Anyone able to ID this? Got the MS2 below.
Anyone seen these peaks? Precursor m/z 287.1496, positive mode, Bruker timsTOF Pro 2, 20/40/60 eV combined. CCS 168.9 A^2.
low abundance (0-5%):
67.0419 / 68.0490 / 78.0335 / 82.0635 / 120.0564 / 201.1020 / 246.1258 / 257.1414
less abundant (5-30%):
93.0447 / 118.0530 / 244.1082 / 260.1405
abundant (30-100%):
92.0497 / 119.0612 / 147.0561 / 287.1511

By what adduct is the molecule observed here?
[M+H-CH3OH]+
Looking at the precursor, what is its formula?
C15H19N4O2+
Note: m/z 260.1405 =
C14H18N3O2+
Which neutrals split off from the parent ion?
CHN (hydrogen cyanide) to 260.1405
Molecular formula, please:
C16H22N4O3
RDBE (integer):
8
Any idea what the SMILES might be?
O=C(NC)C1(COC)CCCN1C(=O)c1cnc(C2CC2)nc1
Substance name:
1-(2-cyclopropylpyrimidine-5-carbonyl)-2-(methoxymethyl)-N-methylpyrrolidine-2-carboxamide
